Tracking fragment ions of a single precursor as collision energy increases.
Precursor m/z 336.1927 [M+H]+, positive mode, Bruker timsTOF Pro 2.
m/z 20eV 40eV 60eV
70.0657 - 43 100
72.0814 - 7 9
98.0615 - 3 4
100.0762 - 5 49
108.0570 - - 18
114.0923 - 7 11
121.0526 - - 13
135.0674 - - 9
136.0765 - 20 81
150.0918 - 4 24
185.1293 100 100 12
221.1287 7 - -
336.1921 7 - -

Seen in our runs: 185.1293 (C9H17N2O2+) tops the low-energy scan, 70.0657 (C4H8N+) tops the high-energy scan.
Fragments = 185.1293 C9H17N2O2+; 150.0918 C9H12NO+; 136.0765 C8H10NO+; 121.0526 C7H7NO+; 114.0923 C6H12NO+; 108.0570 C5H6N3+; 100.0762 C5H10NO+; 70.0657 C4H8N+
Formula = C17H25N3O4
Name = N-(3-methoxyphenyl)-2-{methyl[2-(morpholin-4-yl)-2-oxoethyl]amino}propanamide
Smiles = COc1cccc(NC(=O)C(C)N(C)CC(=O)N2CCOCC2)c1
